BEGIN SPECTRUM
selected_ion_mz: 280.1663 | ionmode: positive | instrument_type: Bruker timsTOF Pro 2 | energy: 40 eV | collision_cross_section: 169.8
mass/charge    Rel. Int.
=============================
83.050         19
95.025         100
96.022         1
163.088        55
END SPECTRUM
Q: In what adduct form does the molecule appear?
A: [M+H]+
Q: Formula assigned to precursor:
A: C14H22N3O3+
Q: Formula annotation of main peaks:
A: 163.088 C9H11N2O+, 95.025 C4H3N2O+, 83.050 C5H7O+
Q: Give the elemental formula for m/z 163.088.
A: C9H11N2O+
Q: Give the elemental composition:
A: C14H21N3O3
Q: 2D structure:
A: O=C(NCC1(O)CCOC1)c1ccn(C2CCCC2)n1
